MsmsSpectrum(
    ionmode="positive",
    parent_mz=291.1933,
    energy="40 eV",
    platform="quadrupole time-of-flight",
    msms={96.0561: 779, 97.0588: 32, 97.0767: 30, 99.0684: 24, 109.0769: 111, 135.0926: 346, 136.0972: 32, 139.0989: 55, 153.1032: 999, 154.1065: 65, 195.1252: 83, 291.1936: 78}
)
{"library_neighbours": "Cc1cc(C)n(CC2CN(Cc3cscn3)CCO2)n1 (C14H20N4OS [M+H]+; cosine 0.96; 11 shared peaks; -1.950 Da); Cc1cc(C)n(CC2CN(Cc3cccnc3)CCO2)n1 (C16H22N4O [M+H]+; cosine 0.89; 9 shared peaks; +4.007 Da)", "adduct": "[M+H]+", "candidate_formulas": "C14H22N6O (+1.8 ppm), C14H30N2S2 (+3.4 ppm), C13H26N2O5 (+6.4 ppm), C11H26N6OS (-9.8 ppm); 13 CHNOPSFCl formulas within 10 ppm", "formula": "C14H22N6O", "fragments": "153.1032 C8H13N2O+; 135.0926 C8H11N2+; 96.0561 C4H6N3+", "rdbe": "7", "smiles": "Cc1cc(C)n(CC2CN(Cc3cnn(C)n3)CCO2)n1", "name": "2-[(3,5-dimethyl-1H-pyrazol-1-yl)methyl]-4-[(2-methyl-2H-1,2,3-triazol-4-yl)methyl]morpholine"}
